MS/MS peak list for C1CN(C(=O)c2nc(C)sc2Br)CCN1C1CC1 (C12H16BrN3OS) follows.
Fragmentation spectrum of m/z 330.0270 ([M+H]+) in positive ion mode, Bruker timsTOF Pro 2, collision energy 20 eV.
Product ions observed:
>30%: m/z 330.028	246.954
5-30%: m/z 286.985	203.911	272.970
<5%: m/z 125.109	126.117	84.081
CCS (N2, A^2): 166.9
